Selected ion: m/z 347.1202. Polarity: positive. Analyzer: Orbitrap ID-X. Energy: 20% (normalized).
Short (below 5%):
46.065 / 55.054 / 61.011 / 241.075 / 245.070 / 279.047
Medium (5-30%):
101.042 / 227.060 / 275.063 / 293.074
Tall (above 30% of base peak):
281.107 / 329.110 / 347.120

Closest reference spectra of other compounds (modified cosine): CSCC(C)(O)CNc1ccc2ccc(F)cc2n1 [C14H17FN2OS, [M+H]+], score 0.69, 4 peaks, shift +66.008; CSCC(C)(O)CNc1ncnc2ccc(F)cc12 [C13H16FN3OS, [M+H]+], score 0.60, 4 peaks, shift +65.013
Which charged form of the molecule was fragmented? [M+H]+
Mass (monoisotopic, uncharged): 346.1133
Molecular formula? C13H22N4O3S2
Formula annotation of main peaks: 329.110 C13H21N4O2S2+; 293.074 C9H17N4O3S2+; 281.107 C12H17N4O2S+; 275.063 C9H15N4O2S2+; 227.060 C8H11N4O2S+; 101.042 C5H9S+
Best-matching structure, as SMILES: CSCC(C)(O)CNc1ccc(S(=O)(=O)NCC2CC2)nn1
